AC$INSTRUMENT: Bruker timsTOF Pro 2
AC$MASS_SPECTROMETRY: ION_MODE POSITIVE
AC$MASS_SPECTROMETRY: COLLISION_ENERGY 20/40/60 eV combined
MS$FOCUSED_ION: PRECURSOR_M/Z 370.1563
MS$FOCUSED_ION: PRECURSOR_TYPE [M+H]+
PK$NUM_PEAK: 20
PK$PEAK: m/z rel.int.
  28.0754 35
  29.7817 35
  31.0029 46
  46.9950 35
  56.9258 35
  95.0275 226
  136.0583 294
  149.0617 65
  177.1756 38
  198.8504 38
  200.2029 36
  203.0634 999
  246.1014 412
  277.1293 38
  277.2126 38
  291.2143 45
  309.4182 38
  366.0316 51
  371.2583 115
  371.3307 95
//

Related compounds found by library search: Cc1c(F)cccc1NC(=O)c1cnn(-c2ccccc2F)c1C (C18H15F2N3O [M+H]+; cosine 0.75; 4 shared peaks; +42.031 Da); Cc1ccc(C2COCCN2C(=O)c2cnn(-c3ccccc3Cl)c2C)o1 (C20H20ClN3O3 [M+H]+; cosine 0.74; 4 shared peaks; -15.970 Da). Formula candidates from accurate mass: C20H20FN3O3 (+0.4 ppm), C23H19N3O2 (+3.5 ppm), C10H23F4N5O3S (+8.8 ppm); 75 CHNOPSFCl formulas within 10 ppm. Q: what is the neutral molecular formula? C20H20FN3O3. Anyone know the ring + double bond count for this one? 12. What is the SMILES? c1ccc(F)c(-n2ncc(C(=O)N3CCOCC3c3ccc(C)o3)c2C)c1.
